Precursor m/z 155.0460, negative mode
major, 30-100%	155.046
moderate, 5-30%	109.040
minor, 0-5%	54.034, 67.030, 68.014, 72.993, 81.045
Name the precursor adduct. [M-H]-
Top-ranked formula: C6H8N2O3
Rings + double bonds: 4
What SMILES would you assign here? Cn1cncc1C(O)C(=O)O
Which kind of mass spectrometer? Orbitrap ID-X
Collision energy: NCE 20/30/60 merged
